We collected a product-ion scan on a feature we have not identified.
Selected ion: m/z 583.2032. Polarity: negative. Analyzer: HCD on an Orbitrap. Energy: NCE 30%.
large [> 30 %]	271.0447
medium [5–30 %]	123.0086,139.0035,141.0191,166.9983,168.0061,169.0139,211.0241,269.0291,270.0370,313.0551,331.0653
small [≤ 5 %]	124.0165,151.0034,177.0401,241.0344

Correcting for [M-H]-, the parent compound comes out at 583.2032 + 1.0073 = 584.2105 Da.
338 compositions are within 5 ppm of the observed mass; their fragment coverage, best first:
C27H36O14 -0.1 ppm, 100%
C21H29FN10O9 +0.3 ppm, 100%
C25H38F2O11S +0.3 ppm, 100%
Fragment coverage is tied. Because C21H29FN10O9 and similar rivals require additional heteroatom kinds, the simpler C27H36O14 is chosen (-0.1 ppm; RDBE 10).
Main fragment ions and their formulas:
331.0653 C13H15O10-, loss of C14H20O4
271.0447 C11H11O8-, loss of C16H24O6
211.0241 C9H7O6-, loss of C18H28O8
169.0139 C7H5O5-, loss of C20H30O9; gallate
168.0061 C7H4O5-, loss of C20H31O9
166.9983 C7H3O5-, loss of C20H32O9
123.0086 C6H3O3-, loss of C21H32O11
Output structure CC(C)(O)C=C1C(=O)C(C)(C)C(=O)C(C)(C)C1(O)OC1OC(COC(=O)c2cc(O)c(O)c(O)c2)C(O)C(O)C1O, formula C27H36O14.
Compound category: Benzenoids > Benzene and substituted derivatives > Benzoic acids and derivatives
